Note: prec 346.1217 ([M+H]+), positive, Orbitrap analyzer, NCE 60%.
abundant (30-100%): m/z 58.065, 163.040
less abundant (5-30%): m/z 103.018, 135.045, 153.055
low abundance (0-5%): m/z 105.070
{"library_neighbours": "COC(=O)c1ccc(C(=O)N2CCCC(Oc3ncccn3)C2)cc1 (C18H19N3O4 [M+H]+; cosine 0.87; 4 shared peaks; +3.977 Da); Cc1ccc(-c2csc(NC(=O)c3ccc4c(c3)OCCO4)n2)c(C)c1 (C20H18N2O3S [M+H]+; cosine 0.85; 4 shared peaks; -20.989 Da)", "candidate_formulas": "C15H21FNO5P (+0.8 ppm), C17H19N3O3S (-0.8 ppm), C12H19F4N3O2S (+2.9 ppm); 36 CHNOPSFCl formulas within 5 ppm", "formula": "C17H19N3O3S", "rdbe": "10", "groups": "ester, amide, methoxy, tertiary amine, benzene ring, thiazole", "smiles": "CCN1CCc2nc(NC(=O)c3ccc(C(=O)OC)cc3)sc2C1", "name": "METHYL 4-({5-ETHYL-4H,5H,6H,7H-[1,3]THIAZOLO[5,4-C]PYRIDIN-2-YL}CARBAMOYL)BENZOATE"}
